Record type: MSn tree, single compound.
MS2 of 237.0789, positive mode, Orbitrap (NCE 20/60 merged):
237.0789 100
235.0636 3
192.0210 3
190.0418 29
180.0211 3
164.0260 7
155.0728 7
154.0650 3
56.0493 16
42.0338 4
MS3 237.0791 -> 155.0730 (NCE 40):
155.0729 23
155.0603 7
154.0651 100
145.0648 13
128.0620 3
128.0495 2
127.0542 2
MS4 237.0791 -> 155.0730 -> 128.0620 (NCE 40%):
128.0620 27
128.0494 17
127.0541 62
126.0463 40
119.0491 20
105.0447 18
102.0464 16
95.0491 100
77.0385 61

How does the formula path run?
C12H14ClN2O+ -(CH5ClNO)-> C11H9N+ -(CHN)-> C10H8+
- PRECURSOR_TYPE: [M+H]+
- Formula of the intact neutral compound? C12H13ClN2O
- Proposed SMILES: O=C1Nc2cc(Cl)ccc2C12CCNCC2
